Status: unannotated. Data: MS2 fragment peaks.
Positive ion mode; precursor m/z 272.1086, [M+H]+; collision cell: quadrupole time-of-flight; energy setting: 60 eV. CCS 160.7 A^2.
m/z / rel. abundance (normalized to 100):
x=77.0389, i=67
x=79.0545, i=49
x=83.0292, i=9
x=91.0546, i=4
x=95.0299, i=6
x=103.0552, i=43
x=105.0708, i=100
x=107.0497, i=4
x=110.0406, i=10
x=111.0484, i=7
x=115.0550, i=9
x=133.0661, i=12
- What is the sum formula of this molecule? C16H14FNO2
- Write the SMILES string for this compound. O=C(Nc1ccc(F)cc1)C1CCOc2ccccc21
